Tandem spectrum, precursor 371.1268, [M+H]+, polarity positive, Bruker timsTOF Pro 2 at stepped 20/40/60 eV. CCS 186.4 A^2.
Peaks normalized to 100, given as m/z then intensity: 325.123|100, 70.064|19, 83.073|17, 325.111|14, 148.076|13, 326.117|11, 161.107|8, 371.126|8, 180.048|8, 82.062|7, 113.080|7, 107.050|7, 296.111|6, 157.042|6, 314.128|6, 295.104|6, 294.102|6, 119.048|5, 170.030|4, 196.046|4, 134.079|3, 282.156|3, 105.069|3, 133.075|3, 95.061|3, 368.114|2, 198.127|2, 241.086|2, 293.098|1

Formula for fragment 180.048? C9H10NOS+
Formula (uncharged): C16H22N2O6S
Suggested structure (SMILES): C1CCN(S(=O)(=O)c2ccc(C)c(NC(C)=O)c2)C1(COC)C(=O)O
Annotated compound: 1-(3-acetamido-4-methylbenzenesulfonyl)-2-(methoxymethyl)pyrrolidine-2-carboxylic acid
